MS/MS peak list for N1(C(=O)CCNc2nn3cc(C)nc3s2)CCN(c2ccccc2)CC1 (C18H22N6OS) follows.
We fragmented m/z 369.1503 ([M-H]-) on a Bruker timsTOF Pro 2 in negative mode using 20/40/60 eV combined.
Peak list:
111.002: 34
153.024: 6 <C5H5N4S->
161.108: 72 <C10H13N2->
203.119: 44 <C12H15N2O->
215.131: 10
255.126: 11
257.141: 100
369.150: 60 <C18H21N6OS->
